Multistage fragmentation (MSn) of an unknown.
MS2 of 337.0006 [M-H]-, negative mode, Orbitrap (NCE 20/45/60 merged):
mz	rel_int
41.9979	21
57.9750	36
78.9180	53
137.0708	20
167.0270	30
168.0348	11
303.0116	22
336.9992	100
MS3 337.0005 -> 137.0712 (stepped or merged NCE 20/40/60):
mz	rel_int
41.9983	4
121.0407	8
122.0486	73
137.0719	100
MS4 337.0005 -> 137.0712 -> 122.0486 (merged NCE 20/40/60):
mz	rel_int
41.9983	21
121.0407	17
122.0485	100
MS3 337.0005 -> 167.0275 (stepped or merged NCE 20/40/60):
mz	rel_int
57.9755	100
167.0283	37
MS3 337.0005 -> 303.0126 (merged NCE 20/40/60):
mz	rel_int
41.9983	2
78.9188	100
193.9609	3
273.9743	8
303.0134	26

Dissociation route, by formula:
C14H14BrN2OS- -(C7H5BrS)-> C7H9N2O- -(CH3)-> C6H6N2O-
C14H14BrN2OS- -(C7H7Br)-> C7H7N2OS-
C14H14BrN2OS- -(H2S)-> C14H12BrN2O-
Which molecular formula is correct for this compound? C14H15BrN2OS. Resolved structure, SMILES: CCc1c(C)[nH]c(SCc2ccc(Br)cc2)nc1=O.
